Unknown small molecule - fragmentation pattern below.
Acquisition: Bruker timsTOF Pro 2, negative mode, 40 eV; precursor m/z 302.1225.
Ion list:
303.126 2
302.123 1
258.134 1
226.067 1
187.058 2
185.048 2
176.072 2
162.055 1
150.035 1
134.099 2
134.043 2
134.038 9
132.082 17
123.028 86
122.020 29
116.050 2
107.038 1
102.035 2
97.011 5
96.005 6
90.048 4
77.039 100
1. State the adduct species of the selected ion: [M-H]-
2. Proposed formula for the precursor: C17H20NO2S-
3. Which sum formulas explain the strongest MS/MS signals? 134.038 C8H6O2-; 132.082 C9H10N-; 123.028 C7H7S-; 122.020 C7H6S-; 77.039 C6H5-
4. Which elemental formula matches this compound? C17H21NO2S
5. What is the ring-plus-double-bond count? 8
6. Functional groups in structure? carboxylic acid; tertiary amine; benzene ring; thiophene
7. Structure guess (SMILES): s1ccc(CC(C)N(CC)Cc2cccc(C(=O)O)c2)c1
